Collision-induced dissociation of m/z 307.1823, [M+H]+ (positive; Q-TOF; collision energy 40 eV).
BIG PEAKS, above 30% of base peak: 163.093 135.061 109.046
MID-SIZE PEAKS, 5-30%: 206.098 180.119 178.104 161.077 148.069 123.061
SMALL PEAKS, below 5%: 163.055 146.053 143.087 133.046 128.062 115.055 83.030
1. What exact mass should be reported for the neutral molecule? 306.1744
2. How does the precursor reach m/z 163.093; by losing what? C6H12N2O2
3. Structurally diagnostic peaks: 109.046 = fluorobenzyl
4. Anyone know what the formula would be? C17H23FN2O2
5. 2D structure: O=C(NCC1CCCO1)N1CCC(Cc2ccc(F)cc2)C1
